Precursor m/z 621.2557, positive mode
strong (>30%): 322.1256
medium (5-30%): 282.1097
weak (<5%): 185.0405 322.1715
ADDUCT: [2M+Na]+
FORMULA: C15H19F2NO3
FRAGMENTS: 185.0405 C9H7F2O2+
RDBE: 6
GROUPS: amide; methoxy; benzene ring
SMILES: COCC1CCC1NC(=O)Cc1ccccc1OC(F)F
INSTRUMENT: Bruker timsTOF Pro 2
COLLISION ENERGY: 60 eV
CCS: 232.4
